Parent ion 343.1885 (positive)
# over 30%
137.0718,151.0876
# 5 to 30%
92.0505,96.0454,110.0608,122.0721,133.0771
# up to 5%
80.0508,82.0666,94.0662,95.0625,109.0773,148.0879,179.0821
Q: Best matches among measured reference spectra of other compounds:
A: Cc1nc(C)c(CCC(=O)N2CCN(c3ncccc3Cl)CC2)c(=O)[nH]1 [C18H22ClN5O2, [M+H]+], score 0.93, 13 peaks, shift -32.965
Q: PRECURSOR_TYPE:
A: [M+H]+
Q: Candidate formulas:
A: C17H22N6O2 (+2.3 ppm), C12H22F4N6O (+6.1 ppm), C11H27ClN6O4 (+8.7 ppm); 46 CHNOPSFCl formulas within 10 ppm
Q: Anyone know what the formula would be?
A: C17H22N6O2
Q: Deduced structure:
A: Cc1nc(C)c(CCC(=O)N2CCN(c3ncccn3)CC2)c(=O)[nH]1
Q: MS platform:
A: Bruker timsTOF Pro 2
Q: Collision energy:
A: 60 eV
Q: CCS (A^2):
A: 186.4
